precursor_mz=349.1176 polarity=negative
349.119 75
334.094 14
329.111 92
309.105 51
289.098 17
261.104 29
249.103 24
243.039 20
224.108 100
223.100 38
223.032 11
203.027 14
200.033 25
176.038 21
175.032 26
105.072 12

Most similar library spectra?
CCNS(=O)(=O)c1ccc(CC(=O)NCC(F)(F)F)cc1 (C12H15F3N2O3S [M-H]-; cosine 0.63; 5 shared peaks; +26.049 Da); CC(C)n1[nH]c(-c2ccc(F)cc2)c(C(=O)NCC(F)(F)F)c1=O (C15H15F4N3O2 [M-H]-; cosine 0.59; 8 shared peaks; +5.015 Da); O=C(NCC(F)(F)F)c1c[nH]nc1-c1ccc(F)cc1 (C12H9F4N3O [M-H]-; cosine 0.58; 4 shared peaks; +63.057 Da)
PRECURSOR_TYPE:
[M-H]-
Formulas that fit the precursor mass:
C18H17F3N2O2 (+1.9 ppm), C11H14F4N8O (+6.3 ppm), C11H22F4N4S2 (+7.6 ppm); 89 CHNOPSFCl formulas within 10 ppm
Q: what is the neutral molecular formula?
C18H17F3N2O2
Name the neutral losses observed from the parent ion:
FH (hydrogen fluoride) to 329.111
Suggested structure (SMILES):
CCc1ccc(C(=O)Nc2ccc(C(=O)NCC(F)(F)F)cc2)cc1
Instrument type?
Bruker timsTOF Pro 2
Energy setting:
40 eV
CCS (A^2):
189.3
